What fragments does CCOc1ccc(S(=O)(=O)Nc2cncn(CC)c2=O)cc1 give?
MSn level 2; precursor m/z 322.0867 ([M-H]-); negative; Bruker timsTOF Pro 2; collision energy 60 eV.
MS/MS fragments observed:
     Mass       int       ion
-----------------------------
  92.0272        19
  93.0349         3    C6H5O-
 108.0216        12  C4H2N3O-
 118.0298       100
 120.0449        10
 121.0661         8    C8H9O-
 139.9940         2 C4H2N3OS-
 148.0772         6
 155.9882         2 C4H2N3O2S-
 160.0639         2
 175.0879        14
 185.0265         3  C8H9O3S-
Ion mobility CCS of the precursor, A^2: 179.8
